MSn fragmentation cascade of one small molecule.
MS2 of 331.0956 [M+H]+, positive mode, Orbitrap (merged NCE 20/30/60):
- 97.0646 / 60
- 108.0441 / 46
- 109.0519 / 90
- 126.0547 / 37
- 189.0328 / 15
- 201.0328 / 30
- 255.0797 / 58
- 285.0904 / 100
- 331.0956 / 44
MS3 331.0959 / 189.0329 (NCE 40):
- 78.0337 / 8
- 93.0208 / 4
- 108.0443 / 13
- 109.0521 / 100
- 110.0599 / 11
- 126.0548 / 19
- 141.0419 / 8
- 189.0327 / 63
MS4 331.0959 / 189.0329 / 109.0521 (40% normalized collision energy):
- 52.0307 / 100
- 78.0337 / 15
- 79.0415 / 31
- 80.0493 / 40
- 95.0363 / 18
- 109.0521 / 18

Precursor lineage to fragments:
C13H19N2O6S+, minus C7H10O3 gives C6H9N2O3S+, minus H2NO2S gives C6H7NO+
formula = C13H18N2O6S
smiles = COc1cncc(S(=O)(=O)NCC2(C(=O)O)CCOCC2)c1
